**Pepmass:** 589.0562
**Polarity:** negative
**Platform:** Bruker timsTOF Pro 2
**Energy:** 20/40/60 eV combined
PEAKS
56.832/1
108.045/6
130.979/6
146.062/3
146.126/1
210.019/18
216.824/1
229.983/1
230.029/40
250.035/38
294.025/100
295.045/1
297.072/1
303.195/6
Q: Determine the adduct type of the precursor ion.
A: [2M-H]-
Q: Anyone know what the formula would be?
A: C10H11F2NO5S
Q: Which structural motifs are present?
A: carboxylic acid, sulfonamide, piperidine, furan
Q: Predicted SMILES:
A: O=C(O)C1CN(S(=O)(=O)c2ccoc2)CCC1(F)F
Q: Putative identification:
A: 4,4-difluoro-1-(furan-3-sulfonyl)piperidine-3-carboxylic acid
